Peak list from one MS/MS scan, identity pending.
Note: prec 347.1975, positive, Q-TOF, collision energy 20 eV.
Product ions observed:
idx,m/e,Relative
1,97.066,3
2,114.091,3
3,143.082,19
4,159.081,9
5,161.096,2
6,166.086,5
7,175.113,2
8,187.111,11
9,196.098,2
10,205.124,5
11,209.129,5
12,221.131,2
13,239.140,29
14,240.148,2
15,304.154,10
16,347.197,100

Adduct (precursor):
[M+H]+
What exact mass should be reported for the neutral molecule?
346.1893
Which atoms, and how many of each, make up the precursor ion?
C19H27N2O4+
Propose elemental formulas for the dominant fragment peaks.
304.154 C17H22NO4+; 239.140 C12H19N2O3+; 209.129 C11H17N2O2+; 205.124 C13H17O2+; 187.111 C13H15O+; 166.086 C9H12NO2+; 159.081 C11H11O+; 143.082 C6H11N2O2+
The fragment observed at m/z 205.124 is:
C13H17O2+
Fragment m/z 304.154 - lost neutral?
C2H5N
Which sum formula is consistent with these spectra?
C19H26N2O4
How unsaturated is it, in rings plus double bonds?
8
Which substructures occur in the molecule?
amide; lactam; methoxy; benzene ring
Structure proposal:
COc1ccc(C2(CNC(=O)C3CC(=O)N(C)C3)CCOCC2)cc1
